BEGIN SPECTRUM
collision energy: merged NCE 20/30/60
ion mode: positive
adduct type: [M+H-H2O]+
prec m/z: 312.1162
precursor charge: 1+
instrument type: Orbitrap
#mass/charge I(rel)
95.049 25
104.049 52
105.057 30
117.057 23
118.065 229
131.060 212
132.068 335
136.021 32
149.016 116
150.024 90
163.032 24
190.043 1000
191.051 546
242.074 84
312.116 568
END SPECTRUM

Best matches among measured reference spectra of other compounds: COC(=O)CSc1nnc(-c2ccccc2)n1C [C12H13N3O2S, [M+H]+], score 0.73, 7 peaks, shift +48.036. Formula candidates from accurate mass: C16H21ClFNO3 (+0.3 ppm), C17H19N3O2S (-0.9 ppm), C8H21FN7O2PS (-1.3 ppm); 26 CHNOPSFCl formulas within 5 ppm. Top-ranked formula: C17H19N3O2S. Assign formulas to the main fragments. 191.051 C9H9N3S+, 190.043 C9H8N3S+, 132.068 C8H8N2+. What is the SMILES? Cc1ccc(C)c(OCC(=O)NNC(=S)Nc2ccccc2)c1.
